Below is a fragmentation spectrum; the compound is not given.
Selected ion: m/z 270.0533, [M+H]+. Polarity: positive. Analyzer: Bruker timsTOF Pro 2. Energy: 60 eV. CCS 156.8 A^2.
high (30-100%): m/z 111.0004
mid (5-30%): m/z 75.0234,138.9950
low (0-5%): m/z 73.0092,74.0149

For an [M+H]+ ion, the uncharged species has mass 270.0533 - 1.0073 = 269.0460 Da.
Formula: C12H12ClNO4, +2.0 ppm, RDBE 7 (one of 35 candidates at 10 ppm).
Main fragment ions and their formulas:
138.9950 C7H4ClO+, loss of C5H9NO3
111.0004 C6H4Cl+, loss of C6H9NO4
75.0234 C6H3+, loss of C6H10ClNO4
74.0149 C6H2+, loss of C6H11ClNO4
73.0092 C6H+, loss of C6H12ClNO4
All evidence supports C12H12ClNO4 with the connectivity O1CCN(C(=O)c2cccc(Cl)c2)C(C(=O)O)C1.
